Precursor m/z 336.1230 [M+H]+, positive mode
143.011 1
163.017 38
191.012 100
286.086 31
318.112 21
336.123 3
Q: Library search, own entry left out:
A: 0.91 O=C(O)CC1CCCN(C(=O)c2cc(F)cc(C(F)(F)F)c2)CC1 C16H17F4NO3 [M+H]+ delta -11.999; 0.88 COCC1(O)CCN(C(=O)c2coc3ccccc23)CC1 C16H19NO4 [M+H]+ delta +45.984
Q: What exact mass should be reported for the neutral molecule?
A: 335.1145
Q: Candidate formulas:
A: C15H17F4NO3 (+3.8 ppm), C10H19Cl2N9 (+5.0 ppm), C7H23Cl2N9S (-5.1 ppm), C10H18FN7O3S (-5.6 ppm), C20H18ClN3 (-9.6 ppm); 68 CHNOPSFCl formulas within 10 ppm
Q: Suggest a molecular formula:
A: C15H17F4NO3
Q: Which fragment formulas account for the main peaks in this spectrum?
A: 318.112 C15H16F4NO2+; 286.086 C14H12F4NO+
Q: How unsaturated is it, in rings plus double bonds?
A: 6
Q: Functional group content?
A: amide; alcohol; methoxy; benzene ring; piperidine; trifluoromethyl; aryl fluoride
Q: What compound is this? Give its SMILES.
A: COCC1(O)CCN(C(=O)c2cc(C(F)(F)F)ccc2F)CC1
Q: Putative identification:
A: 1-[2-fluoro-5-(trifluoromethyl)benzoyl]-4-(methoxymethyl)piperidin-4-ol
Q: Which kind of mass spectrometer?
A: Bruker timsTOF Pro 2
Q: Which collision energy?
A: 20/40/60 eV combined
